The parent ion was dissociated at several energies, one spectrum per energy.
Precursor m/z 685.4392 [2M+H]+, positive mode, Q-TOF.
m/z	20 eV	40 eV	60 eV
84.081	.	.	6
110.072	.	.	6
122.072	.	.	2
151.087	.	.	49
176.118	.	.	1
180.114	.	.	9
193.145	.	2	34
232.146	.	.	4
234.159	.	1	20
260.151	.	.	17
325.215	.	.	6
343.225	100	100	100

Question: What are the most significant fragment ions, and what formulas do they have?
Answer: 343.225 C18H27N6O+, 234.159 C13H20N3O+, 193.145 C10H17N4+, 151.087 C8H11N2O+
Question: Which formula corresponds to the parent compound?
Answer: C18H26N6O
Question: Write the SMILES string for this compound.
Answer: Cc1ccc(NC2CCN(C(=O)c3cc(CC(C)C)n[nH]3)CC2)nn1
